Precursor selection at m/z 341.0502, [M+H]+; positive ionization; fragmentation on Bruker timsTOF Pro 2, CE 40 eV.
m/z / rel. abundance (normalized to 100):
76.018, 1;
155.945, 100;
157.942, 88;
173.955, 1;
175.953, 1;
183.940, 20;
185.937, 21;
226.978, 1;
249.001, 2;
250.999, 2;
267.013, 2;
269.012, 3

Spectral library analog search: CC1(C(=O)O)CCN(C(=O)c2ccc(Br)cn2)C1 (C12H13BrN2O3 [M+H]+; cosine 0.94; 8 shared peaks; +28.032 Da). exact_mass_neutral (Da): 340.0423. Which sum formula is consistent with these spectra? C14H17BrN2O3. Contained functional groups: ester; amide; pyridine; aryl bromide. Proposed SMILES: n1cc(Br)ccc1C(=O)N(C1CC1)C(C)C(=O)OCC.
